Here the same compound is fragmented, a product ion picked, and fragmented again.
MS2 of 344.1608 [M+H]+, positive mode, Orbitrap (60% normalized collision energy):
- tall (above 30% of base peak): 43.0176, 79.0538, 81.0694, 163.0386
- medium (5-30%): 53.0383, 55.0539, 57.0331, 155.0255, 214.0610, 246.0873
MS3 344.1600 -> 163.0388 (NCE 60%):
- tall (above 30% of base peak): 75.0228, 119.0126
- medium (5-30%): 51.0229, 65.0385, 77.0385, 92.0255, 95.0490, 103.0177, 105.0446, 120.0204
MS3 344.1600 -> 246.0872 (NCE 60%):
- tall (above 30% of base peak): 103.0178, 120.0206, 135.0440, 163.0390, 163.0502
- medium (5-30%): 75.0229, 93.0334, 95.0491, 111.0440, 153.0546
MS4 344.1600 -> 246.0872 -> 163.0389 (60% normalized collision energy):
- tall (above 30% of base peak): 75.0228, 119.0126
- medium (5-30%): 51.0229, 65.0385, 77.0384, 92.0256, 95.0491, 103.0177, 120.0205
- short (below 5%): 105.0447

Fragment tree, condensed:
C18H22N3O4+ -(C9H15N3O)-> C9H7O3+
C18H22N3O4+ -(C6H10O)-> C12H12N3O3+ -(C3H5N3)-> C9H7O3+
1. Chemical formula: C18H21N3O4
2. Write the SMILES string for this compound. COC(=O)c1ccc(C(=O)Nc2cnn(CC3CCCCO3)c2)cc1
